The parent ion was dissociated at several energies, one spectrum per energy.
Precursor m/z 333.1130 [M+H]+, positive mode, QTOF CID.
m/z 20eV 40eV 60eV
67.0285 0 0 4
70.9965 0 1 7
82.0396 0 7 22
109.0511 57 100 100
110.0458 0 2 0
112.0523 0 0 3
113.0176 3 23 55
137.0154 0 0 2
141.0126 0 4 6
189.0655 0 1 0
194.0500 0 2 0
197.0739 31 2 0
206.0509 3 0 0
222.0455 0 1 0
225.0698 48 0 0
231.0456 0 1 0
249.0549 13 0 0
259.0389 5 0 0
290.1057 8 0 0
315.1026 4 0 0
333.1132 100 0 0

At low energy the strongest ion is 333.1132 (C14H17N6O2S+), but at high energy 109.0511 (C4H5N4+) outgrows it.
1. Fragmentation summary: 249.0549 C9H9N6OS+; 197.0739 C9H13N2OS+; 113.0176 C4H5N2S+; 109.0511 C4H5N4+
2. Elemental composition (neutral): C14H16N6O2S
3. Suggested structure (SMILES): CC(C)(C)C(=O)Nc1nc(Cc2nc(-c3c[nH]cn3)no2)cs1
